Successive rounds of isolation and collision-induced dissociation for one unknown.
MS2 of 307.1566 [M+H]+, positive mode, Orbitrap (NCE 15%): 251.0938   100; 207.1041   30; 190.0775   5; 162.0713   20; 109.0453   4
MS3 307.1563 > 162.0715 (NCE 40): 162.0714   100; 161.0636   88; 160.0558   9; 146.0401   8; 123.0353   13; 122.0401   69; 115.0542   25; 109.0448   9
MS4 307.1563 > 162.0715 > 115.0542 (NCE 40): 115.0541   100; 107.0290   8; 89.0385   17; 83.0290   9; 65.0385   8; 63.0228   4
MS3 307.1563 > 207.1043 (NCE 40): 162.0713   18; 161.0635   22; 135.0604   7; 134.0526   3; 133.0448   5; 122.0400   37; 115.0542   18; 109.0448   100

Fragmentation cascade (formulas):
C15H20FN4O2+ -(C5H8O2)-> C10H12FN4+
formula: C15H19FN4O2
smiles: CC(C)(C)OC(=O)NCc1cn(Cc2ccccc2F)nn1
